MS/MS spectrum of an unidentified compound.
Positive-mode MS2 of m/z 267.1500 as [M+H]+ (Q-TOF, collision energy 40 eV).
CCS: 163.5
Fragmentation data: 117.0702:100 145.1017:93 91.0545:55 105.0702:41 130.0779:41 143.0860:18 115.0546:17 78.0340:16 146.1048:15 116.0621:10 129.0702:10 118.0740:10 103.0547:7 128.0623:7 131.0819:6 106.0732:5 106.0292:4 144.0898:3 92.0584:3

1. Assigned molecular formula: C17H18N2O
2. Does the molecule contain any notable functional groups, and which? amide; benzene ring; pyridine
3. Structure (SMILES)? c1ccc2c(c1)C(CNC(=O)c1ccccn1)CCC2
